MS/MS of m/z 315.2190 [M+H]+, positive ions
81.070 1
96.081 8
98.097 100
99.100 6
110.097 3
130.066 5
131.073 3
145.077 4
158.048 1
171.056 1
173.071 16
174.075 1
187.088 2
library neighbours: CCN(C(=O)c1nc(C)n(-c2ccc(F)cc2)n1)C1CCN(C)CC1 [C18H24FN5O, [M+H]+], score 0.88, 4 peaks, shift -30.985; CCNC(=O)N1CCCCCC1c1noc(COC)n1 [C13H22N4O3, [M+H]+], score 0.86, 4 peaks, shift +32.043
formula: C18H26N4O
fragments: 173.071 C10H9N2O+; 98.097 C6H12N+; 96.081 C6H10N+
smiles: O=c1[nH]c2ccccc2n1C1CCN(CCC2CCNC2)CC1
instrument: Bruker timsTOF Pro 2
collision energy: 60 eV
ccs: 173.8
